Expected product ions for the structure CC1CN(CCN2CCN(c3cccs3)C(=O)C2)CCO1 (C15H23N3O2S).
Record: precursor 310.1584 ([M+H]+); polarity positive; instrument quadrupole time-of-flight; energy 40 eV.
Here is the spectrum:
70.066:8[C4H8N+] 82.066:2[C5H8N+] 84.081:6[C5H10N+] 98.097:7[C6H12N+] 113.084:2[C6H11NO+] 124.022:5[C6H6NS+] 126.037:7[C6H8NS+] 128.107:100[C7H14NO+] 138.037:10[C7H8NS+] 152.053:4[C8H10NS+] 181.080:19[C9H13N2S+] 209.075:15[C10H13N2OS+]
Collision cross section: 166.3
